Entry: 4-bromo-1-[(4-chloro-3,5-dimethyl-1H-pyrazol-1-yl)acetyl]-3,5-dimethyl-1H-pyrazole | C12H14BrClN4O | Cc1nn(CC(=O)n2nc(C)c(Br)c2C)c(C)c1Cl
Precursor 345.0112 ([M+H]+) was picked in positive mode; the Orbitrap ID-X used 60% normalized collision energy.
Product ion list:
0-5%: 74.9992, 79.0539, 95.0489, 96.0679 [C5H8N2+], 108.0679 [C6H8N2+], 171.0320 [C7H8ClN2O+]
5-30%: 80.0491 [C5H6N+], 81.0569, 102.0102, 116.0259, 174.9866 [C5H8BrN2+]
30-100%: 143.0369 [C6H8ClN2+]
